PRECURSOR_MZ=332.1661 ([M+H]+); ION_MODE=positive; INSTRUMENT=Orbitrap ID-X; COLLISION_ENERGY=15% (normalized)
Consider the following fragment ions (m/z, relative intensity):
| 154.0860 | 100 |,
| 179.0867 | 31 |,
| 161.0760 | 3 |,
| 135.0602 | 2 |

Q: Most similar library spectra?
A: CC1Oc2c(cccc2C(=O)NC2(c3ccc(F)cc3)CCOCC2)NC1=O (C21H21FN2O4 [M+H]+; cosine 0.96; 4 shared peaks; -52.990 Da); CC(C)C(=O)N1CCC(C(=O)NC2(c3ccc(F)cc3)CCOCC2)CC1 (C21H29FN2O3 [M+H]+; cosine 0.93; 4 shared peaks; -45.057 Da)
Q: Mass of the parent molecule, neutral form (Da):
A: 331.1584
Q: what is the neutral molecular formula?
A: C19H22FNO3
Q: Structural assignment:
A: CC(C)c1ccoc1C(=O)NC1(c2cccc(F)c2)CCOCC1
